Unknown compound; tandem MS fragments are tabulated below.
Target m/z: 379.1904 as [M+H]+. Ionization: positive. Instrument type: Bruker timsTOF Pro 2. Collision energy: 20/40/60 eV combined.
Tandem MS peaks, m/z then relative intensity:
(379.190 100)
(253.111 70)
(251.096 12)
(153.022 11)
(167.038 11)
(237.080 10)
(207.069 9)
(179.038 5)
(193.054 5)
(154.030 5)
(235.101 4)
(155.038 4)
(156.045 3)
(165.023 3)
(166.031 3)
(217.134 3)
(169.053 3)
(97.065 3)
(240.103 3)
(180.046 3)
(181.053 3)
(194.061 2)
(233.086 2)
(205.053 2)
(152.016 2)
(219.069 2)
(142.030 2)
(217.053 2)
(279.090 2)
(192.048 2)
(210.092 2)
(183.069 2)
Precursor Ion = C19H28ClN4O2+
Formula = C19H27ClN4O2
Rdbe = 8
Smiles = CC(C)Cc1noc(CNc2cc(Cl)ccc2N2CCC(CO)CC2)n1
